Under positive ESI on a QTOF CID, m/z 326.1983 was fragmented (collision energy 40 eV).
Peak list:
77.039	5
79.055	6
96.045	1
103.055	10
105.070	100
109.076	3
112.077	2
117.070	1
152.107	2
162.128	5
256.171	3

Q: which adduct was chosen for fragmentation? [M+H]+. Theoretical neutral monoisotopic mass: 325.1903. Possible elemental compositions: C10H25ClFN9 (+1.5 ppm), C18H23N5O (+2.3 ppm), C14H31NO5S (-3.9 ppm), C13H29FN3O3P (-6.3 ppm); 21 CHNOPSFCl formulas within 10 ppm. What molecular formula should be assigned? C18H23N5O. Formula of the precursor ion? C18H24N5O+. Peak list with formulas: 162.128 C11H16N+, 105.070 C8H9+, 103.055 C8H7+, 79.055 C6H7+, 77.039 C6H5+. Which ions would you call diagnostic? 77.039 = phenyl. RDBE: 10. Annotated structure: c1cccc(CCN(C(=O)C2CCc3nnnn3CC2)C2CC2)c1.
